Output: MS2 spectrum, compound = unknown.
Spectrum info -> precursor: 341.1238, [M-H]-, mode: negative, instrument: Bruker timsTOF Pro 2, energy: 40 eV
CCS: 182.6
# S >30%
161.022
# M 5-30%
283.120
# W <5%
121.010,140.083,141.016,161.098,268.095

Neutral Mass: 342.1304
Precursor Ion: C15H16F3N4O2-
Fragments: 283.120 C15H15N4O2-, 161.022 C7H4F3O-, 141.016 C7H3F2O-
Formula: C15H17F3N4O2
Smiles: CC(C)c1nc(NC(=O)COc2ccc(C(F)(F)F)cc2)n(C)n1
